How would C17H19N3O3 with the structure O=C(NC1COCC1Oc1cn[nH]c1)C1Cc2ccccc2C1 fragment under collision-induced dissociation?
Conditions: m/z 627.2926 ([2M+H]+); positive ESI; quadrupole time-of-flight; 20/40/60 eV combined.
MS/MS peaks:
117.0704 22 C9H9+
135.0567 2 C7H7N2O+
170.0927 25 C7H12N3O2+
314.1506 100 C17H20N3O3+
CCS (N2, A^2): 237.6
